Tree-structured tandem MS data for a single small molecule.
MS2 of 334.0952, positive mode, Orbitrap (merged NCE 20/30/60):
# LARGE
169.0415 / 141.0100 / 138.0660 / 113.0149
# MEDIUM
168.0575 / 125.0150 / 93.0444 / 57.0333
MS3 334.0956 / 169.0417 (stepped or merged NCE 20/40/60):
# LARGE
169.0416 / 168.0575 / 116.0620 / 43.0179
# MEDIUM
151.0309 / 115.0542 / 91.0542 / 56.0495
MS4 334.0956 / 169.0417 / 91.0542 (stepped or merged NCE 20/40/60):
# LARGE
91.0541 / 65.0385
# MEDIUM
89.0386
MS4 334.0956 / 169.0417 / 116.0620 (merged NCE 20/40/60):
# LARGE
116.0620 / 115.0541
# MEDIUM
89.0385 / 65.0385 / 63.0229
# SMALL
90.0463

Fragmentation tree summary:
C16H17ClN3O3+, minus C7H7N3O2 gives C9H10ClO+, minus ClH2O gives C9H8+
Adduct	[M+H]+
Formula	C16H16ClN3O3
Smiles	CCC(NC(=O)c1ccnc(C)n1)(C(=O)O)c1ccc(Cl)cc1
